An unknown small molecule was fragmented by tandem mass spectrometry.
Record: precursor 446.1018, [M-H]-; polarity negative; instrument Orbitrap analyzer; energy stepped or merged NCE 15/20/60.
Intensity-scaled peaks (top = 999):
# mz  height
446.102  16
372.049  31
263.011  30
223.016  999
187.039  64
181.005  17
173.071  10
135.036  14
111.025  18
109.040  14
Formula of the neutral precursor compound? C22H22ClNO7. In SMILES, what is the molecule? COc1cc(NC(=O)COc2cc3oc(=O)c(C)c(C)c3cc2Cl)cc(OC)c1OC.
